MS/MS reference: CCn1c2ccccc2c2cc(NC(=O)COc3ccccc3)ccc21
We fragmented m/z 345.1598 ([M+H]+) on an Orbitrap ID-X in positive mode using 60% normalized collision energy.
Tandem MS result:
[[79.054, 68], [95.049, 91], [107.049, 71], [119.049, 43], [167.073, 67], [168.081, 90], [180.081, 91], [181.076, 77], [193.076, 149], [194.084, 691], [195.091, 999], [196.112, 45], [208.112, 763], [209.107, 298], [210.115, 609], [222.079, 690], [223.085, 43], [223.123, 322], [237.102, 148], [251.118, 124]]
